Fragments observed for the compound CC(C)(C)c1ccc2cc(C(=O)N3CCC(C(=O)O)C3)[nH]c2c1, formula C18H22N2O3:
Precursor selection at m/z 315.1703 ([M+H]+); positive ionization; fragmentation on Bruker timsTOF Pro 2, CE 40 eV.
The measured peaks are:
major (over 30%): 200.1079
moderate (5 to 30%): 157.0893, 172.1127
minor (up to 5%): 70.0667, 96.0451, 124.0399, 142.0508, 144.0454, 185.0839
Collision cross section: 183.7
